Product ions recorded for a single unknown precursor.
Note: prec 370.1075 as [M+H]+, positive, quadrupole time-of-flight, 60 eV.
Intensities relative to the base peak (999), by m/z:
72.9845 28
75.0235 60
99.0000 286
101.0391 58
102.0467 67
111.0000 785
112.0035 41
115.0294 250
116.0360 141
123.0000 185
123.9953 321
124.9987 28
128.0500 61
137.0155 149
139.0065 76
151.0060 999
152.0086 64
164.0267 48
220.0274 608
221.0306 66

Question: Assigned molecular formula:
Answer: C18H16ClN5O2
Question: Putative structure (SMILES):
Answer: Cc1nn(-c2cccc(Cl)c2)nc1C(=O)N1CC(C)Oc2ncccc21
